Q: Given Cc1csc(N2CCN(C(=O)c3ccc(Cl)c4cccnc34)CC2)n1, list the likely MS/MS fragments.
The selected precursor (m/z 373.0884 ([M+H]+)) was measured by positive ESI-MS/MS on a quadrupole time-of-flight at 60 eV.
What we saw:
190.0058	58
162.0109	100
154.0406	3
127.0420	19
126.0343	16
Collision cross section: 178.3
